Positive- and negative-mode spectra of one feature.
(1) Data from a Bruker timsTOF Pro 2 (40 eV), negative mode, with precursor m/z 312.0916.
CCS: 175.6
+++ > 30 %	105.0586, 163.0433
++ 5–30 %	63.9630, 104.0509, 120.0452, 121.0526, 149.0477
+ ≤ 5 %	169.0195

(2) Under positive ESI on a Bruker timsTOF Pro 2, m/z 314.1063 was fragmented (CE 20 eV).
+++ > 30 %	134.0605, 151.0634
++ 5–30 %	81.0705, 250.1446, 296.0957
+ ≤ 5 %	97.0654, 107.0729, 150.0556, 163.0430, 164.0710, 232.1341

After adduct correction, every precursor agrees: 313.0989 from 312.0916 as [M-H]-, 313.0990 from 314.1063 as [M+H]+.
formula: C14H19NO5S
fragments: from the [M+H]+ precursor, 296.0957 C14H18NO4S+, 151.0634 C8H9NO2+, 150.0556 C8H8NO2+, 134.0605 C8H8NO+, 81.0705 C6H9+
smiles: CN(c1ccc(C(=O)O)cc1)S(=O)(=O)CC1CCCCO1
